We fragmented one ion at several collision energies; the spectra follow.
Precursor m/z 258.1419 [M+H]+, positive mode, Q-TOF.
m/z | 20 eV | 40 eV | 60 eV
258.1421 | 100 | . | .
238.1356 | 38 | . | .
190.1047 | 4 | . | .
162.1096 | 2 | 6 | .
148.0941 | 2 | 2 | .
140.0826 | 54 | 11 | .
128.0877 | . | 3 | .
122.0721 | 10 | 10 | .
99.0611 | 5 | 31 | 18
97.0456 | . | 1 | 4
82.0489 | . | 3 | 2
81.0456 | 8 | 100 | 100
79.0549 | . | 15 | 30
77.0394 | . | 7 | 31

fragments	238.1356 C12H17FN3O+; 140.0826 C6H10N3O+; 99.0611 C6H8F+
formula	C12H17F2N3O
smiles	CN(C(=O)Cn1cccn1)C1CCC(F)(F)CC1
